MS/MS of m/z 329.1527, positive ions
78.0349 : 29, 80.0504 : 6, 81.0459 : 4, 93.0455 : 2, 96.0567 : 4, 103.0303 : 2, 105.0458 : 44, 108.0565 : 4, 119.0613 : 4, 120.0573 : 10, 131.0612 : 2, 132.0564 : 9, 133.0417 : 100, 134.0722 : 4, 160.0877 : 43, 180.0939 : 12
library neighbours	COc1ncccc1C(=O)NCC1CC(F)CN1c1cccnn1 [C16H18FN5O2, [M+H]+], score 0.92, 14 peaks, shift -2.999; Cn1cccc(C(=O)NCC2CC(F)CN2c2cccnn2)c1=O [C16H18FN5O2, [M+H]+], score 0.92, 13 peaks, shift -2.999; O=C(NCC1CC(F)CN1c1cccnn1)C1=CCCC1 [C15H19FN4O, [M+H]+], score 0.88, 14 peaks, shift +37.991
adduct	[M+H]+
formula	C16H17FN6O
fragments	180.0939 C9H11FN3+
smiles	Cn1cc(C#N)cc1C(=O)NCC1CC(F)CN1c1cccnn1
name	4-cyano-N-{[(2S,4S)-4-fluoro-1-(pyridazin-3-yl)pyrrolidin-2-yl]methyl}-1-methyl-1H-pyrrole-2-carboxamide
instrument	Bruker timsTOF Pro 2
collision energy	60 eV
ccs	181.1
